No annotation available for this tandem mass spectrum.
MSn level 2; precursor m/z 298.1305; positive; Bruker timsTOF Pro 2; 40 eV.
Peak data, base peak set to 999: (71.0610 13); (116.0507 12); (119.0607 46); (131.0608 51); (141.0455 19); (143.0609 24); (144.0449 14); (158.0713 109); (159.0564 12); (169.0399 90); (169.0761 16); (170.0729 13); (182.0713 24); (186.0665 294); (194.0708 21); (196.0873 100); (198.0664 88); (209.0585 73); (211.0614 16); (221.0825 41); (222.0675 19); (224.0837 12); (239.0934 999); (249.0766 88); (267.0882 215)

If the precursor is [M+H]+, then M = 298.1305 - 1.0073 = 297.1232 Da.
10 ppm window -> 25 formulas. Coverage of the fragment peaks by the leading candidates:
C15H15N5O2 +2.2 ppm, 95%
C7H16F5N5O2 +2.7 ppm, 74%
C8H20FN7S2 +9.0 ppm, 71%
Note: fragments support C15H15N5O2 best. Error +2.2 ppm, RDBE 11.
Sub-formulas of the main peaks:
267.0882 C14H11N4O2+, loss of methylamine (CH5N)
249.0766 C14H9N4O+, loss of CH7NO
239.0934 C13H11N4O+, loss of C2H5NO
221.0825 C13H9N4+, loss of C2H7NO2
Structural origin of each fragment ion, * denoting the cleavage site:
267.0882 *C(=O)CCc1nc2c(cnn2-c2ccccc2)c(=O)[nH]1
239.0934 *CCc1nc2c(cnn2-c2ccccc2)c(=O)[nH]1
The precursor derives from N-methyl-3-{4-oxo-1-phenyl-1H,4H,5H-pyrazolo[3,4-d]pyrimidin-6-yl}propanamide (C15H15N5O2), SMILES CNC(=O)CCc1nc2c(cnn2-c2ccccc2)c(=O)[nH]1.
